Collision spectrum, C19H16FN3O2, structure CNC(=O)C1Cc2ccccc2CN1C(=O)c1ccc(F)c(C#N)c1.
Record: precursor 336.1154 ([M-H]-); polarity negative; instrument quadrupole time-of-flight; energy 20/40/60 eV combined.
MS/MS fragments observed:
- abundant, >30%: 120.026, 215.083, 100.019, 158.062, 336.116
- less abundant, 5-30%: 74.004, 172.077, 130.067, 279.095, 115.055
- low abundance, <5%: 177.047, 197.072, 263.065, 182.049, 261.082
